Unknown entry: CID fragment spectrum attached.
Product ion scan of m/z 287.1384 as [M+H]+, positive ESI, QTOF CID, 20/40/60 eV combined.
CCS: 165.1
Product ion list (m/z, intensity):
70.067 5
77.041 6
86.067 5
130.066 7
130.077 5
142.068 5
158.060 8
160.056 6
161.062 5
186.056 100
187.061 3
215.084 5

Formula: C16H18N2O3
Smiles: COCC1CCN1C(=O)c1cnc2cc(C)ccc2c1O
